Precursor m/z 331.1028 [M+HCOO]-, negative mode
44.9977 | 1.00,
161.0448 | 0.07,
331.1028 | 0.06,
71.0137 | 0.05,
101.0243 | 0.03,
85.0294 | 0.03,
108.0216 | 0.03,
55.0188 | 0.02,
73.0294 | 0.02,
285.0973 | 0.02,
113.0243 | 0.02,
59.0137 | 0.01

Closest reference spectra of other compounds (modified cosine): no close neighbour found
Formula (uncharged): C13H18O7
Assigned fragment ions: 161.0448 C6H9O5-; 101.0243 C4H5O3-; 71.0137 C3H3O2-; 44.9977 CHO2-
What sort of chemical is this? Organic oxygen compounds > Organooxygen compounds
NPClassifier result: Shikimates and Phenylpropanoids; Phenylpropanoids (C6-C3)
Can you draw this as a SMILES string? c1cc(OC)ccc1OC1OC(CO)C(O)C(O)C1O
Name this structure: Methylarbutin
Natural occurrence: Arctostaphylos uva-ursi
Which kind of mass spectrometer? Orbitrap ID-X, MSn scans merged into one pseudo-MS2
Which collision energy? merged NCE 15/20/40/60
